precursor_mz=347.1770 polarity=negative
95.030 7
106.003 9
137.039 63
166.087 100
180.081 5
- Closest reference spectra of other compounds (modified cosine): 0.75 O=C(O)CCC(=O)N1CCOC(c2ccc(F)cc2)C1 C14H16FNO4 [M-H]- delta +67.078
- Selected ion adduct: [M-H]-
- Which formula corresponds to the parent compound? C19H25FN2O3
- From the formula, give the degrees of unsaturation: 8
- Resolved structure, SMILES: O=C(NCC(=O)N1CCOC(c2cccc(F)c2)C1)C1CCCCC1
- MS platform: Bruker timsTOF Pro 2
- Which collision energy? stepped 20/40 eV
- Collision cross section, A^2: 184.8
